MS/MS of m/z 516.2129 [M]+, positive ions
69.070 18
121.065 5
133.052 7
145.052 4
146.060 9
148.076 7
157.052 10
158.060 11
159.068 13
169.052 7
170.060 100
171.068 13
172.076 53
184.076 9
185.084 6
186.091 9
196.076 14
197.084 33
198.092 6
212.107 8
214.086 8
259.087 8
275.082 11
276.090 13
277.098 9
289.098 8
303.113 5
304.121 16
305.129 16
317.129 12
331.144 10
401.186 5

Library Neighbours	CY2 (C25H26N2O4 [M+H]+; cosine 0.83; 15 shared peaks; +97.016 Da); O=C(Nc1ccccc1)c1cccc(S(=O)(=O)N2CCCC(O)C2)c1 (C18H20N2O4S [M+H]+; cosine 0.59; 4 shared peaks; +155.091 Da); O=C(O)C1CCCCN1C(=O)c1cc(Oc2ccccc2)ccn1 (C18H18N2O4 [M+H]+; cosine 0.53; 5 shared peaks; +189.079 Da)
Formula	C29H30N3O6+
Fragments	197.084 C13H11NO+; 172.076 C11H10NO+; 170.060 C11H8NO+
Name	CY2-SE
Smiles	CCN1C(=CC=Cc2oc3ccccc3[n+]2CCCCCC(=O)ON2C(=O)CCC2=O)Oc2ccccc21
Instrument	Orbitrap ID-X
Collision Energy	NCE 60
